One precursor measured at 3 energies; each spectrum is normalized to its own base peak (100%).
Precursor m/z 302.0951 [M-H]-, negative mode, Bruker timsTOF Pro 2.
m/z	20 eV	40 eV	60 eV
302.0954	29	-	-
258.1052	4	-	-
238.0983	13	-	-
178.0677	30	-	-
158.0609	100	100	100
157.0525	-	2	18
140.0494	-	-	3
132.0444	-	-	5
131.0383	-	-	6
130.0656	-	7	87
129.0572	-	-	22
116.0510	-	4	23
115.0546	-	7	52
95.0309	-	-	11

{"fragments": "238.0983 C14H12N3O-; 178.0677 C10H9FNO-; 158.0609 C10H8NO-; 157.0525 C10H7NO-; 130.0656 C9H8N-; 115.0546 C9H7-; 95.0309 C6H4F-", "formula": "C15H14FN3O3", "smiles": "O=C(O)Cn1ccc(NC(=O)C2(c3ccccc3F)CC2)n1"}
